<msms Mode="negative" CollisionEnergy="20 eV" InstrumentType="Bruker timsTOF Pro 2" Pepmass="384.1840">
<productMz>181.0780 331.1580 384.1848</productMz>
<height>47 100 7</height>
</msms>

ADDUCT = [M-H]-
NEUTRAL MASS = 385.1914
CANDIDATE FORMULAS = C13H32N5O4PS (0.0 ppm), C20H24FN5O2 (-0.3 ppm), C19H29ClFN3O2 (-5.1 ppm), C20H29F2NO2S (+6.7 ppm); 57 CHNOPSFCl formulas within 10 ppm
FORMULA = C20H24FN5O2
PRECURSOR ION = C20H23FN5O2-
FRAGMENTS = 331.1580 C17H20FN4O2-, 181.0780 C9H10FN2O-
RDBE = 11
GROUPS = amide; nitrile; benzene ring; pyrazole; aryl fluoride
SMILES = Cc1nn(CCC#N)c(C)c1CCC(=O)N(C)CC(=O)Nc1cccc(F)c1
